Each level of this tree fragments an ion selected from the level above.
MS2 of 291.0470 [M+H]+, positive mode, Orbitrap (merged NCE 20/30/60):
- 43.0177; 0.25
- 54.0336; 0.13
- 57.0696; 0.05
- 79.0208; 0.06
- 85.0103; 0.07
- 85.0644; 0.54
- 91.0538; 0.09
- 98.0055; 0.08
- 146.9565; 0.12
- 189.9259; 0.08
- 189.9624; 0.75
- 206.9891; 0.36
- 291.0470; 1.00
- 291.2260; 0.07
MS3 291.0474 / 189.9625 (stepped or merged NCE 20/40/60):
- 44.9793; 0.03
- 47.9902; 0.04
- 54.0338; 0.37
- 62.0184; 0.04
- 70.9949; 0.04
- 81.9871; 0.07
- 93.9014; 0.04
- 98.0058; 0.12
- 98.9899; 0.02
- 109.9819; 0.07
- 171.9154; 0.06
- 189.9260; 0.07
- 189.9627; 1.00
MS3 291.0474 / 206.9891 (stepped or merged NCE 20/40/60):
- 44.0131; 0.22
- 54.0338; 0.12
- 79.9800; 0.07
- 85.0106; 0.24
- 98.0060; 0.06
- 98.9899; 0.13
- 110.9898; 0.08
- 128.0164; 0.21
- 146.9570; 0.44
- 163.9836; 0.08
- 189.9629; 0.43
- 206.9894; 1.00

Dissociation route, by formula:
C10H15N2O4S2+, minus C5H11NO gives C5H4NO3S2+
C10H15N2O4S2+, minus C5H8O gives C5H7N2O3S2+
{"formula": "C10H14N2O4S2", "smiles": "CC1(NC(=O)c2csc(S(N)(=O)=O)c2)CCOC1"}
